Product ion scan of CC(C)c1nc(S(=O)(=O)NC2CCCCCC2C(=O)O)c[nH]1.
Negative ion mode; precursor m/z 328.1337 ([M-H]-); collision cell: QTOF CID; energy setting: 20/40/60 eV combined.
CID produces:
(77.966,24) | (79.958,5) | (94.054,2) | (108.070,4) | (109.078,21) | (188.050,100) | (218.049,28) | (328.134,11)
CCS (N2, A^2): 173.1
